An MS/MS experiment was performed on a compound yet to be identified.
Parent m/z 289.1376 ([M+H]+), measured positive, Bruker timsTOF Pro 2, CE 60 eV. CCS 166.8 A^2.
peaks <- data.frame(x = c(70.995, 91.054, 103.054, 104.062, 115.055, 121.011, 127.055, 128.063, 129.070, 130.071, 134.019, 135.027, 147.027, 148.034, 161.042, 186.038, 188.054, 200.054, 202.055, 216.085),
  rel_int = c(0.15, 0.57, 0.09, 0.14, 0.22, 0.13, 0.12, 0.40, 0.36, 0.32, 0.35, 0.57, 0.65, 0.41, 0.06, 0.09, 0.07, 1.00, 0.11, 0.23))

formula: C16H20N2OS
smiles: CCc1sc(CCN(C)C(C)=O)nc1-c1ccccc1
